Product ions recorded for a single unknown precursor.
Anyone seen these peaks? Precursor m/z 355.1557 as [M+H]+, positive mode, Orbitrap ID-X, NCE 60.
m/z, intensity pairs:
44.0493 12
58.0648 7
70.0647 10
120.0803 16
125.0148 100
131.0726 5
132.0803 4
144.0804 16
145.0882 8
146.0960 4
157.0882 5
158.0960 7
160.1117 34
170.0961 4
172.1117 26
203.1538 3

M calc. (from [M+H]+): 355.1557 - 1.0073 = 354.1484 Da
Elemental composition C21H23ClN2O (-4.1 ppm, RDBE 11), picked from 36 formulas within 5 ppm.
So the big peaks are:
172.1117 C12H14N+, loss of C9H10ClNO
160.1117 C11H14N+, loss of C10H10ClNO
145.0882 C10H11N+, loss of C11H13ClNO
144.0804 C10H10N+, loss of C11H14ClNO
125.0148 C7H6Cl+, loss of C14H18N2O; chlorobenzyl
120.0803 C8H10N+, loss of C13H14ClNO
70.0647 C4H8N+, loss of C17H16ClNO
58.0648 C3H8N+, loss of C18H16ClNO
44.0493 C2H6N+, loss of C19H18ClNO
Each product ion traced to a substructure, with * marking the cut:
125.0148 *Cc1ccc(Cl)cc1
70.0647 *CCN(C)C*
Record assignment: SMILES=Cc1ccc2c(c1)C1CN(C)CCC1N2C(=O)Cc1ccc(Cl)cc1; formula=C21H23ClN2O
